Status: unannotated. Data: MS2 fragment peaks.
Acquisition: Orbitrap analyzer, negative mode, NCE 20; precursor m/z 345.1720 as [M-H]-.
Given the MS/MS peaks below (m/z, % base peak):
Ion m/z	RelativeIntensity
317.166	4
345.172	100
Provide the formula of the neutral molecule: C21H22N4O. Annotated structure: CC(C)c1ccc(C=NNC(=O)c2cccc(Cn3cccn3)c2)cc1.
